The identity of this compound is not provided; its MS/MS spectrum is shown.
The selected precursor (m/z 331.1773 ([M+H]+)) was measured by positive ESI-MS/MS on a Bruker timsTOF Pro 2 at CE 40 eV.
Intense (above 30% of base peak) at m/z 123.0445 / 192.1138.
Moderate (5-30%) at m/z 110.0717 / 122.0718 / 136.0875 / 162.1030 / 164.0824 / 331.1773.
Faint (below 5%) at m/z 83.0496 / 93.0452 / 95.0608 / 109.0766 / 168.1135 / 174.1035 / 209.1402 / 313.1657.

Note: [M+H]+ assumed; M = 331.1773 - 1.0073 = 330.1700 Da.
We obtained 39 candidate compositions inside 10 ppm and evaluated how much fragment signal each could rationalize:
C10H22N10OS +0.4 ppm, 100%
C14H23FN4O4 -0.9 ppm, 100%
C15H27N2O4P -2.5 ppm, 100%
C17H22N4O3 +2.5 ppm, 100%
Coverage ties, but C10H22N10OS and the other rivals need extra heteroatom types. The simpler C17H22N4O3 is right (+2.5 ppm; RDBE 9).
Working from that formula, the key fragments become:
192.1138 C10H14N3O+, loss of C7H9NO2
174.1035 C10H12N3+, loss of C7H11NO3
164.0824 C8H10N3O+, loss of C9H13NO2
162.1030 C9H12N3+, loss of C8H11NO3
136.0875 C7H10N3+, loss of C10H13NO3
123.0445 C7H7O2+, loss of C10H16N4O
122.0718 C6H8N3+, loss of C11H15NO3
110.0717 C5H8N3+, loss of C12H15NO3
83.0496 C5H7O+, loss of C12H16N4O2
Observed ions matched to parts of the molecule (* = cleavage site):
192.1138 *C1CCOCC1Nc1ccnc(C)n1
164.0824 *COCC(*)Nc1ccnc(C)n1
136.0875 *CC(*)Nc1ccnc(C)n1
123.0445 *C(=O)c1c(C)coc1C
Identification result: 2,4-dimethyl-N-[(3S,4S)-3-[(2-methylpyrimidin-4-yl)amino]oxan-4-yl]furan-3-carboxamide (C17H22N4O3) with SMILES Cc1nccc(NC2COCCC2NC(=O)c2c(C)coc2C)n1.
